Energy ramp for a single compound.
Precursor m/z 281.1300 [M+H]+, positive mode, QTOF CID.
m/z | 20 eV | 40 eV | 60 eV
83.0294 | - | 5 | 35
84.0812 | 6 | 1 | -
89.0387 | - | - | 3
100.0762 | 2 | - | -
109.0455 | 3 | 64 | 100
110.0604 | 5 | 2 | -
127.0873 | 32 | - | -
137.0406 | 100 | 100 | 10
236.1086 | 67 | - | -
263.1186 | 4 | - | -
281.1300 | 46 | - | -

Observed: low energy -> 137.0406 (C8H6FO+) base peak; high energy -> 109.0455 (C7H6F+) base peak.
Note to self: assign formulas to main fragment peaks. 236.1086 C13H15FNO2+, 137.0406 C8H6FO+, 127.0873 C6H11N2O+, 109.0455 C7H6F+. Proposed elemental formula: C14H17FN2O3. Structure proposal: Cc1cc(F)cc(C(=O)N2CCCC(O)(C(N)=O)C2)c1.
